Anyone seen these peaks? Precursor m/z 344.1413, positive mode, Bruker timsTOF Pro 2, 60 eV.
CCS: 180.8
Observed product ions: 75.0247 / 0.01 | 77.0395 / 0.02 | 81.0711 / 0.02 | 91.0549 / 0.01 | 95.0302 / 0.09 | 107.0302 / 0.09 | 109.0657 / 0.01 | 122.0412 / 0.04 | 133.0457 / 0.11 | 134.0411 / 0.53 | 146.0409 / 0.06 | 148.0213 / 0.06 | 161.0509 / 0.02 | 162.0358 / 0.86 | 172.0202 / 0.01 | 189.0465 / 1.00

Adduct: [M+H]+
Formula: C18H18FN3O3
Groups: carboxylic acid, amide, benzene ring, piperidine, pyrazole, aryl fluoride
Smiles: O=C(O)C1CC12CCN(C(=O)c1c[nH]nc1-c1ccc(F)cc1)CC2
